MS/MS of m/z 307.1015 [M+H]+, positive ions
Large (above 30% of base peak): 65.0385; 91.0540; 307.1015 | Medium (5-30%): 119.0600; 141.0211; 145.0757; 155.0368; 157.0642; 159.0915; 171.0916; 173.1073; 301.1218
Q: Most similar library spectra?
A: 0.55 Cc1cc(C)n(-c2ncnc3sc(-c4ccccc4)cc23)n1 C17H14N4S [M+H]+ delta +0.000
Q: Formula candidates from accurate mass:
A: C17H14N4S (+1.0 ppm), C13H17ClF2N2O2 (-1.4 ppm), C10H20F2O6S (-2.1 ppm), C15H16FN2O2P (+2.9 ppm); 25 CHNOPSFCl formulas within 5 ppm
Q: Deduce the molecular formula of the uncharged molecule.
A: C17H14N4S
Q: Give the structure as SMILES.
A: Cn1c2ccccc2c2nnc(SCc3ccccc3)nc21
Q: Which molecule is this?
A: 3-(benzylsulfanyl)-5-methyl-5H-[1,2,4]triazino[5,6-b]indole
Q: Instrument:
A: Orbitrap ID-X, MSn scans merged into one pseudo-MS2
Q: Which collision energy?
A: stepped or merged NCE 20/30/40/60
